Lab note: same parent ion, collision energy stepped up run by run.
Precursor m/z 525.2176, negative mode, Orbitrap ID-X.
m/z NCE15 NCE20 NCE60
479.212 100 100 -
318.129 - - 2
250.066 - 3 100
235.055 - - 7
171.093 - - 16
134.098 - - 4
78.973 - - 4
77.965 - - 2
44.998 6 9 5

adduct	[M+HCOO]-
fragments	479.212 C26H31N4O3S-, 171.093 C11H11N2-
formula	C26H32N4O3S
smiles	Cc1cc(C)c(NC(=O)C2CCN(S(=O)(=O)c3c(C)nn(-c4ccccc4)c3C)CC2)c(C)c1
name	1-[(3,5-DIMETHYL-1-PHENYL-1H-PYRAZOL-4-YL)SULFONYL]-N-(2,4,6-TRIMETHYLPHENYL)PIPERIDINE-4-CARBOXAMIDE
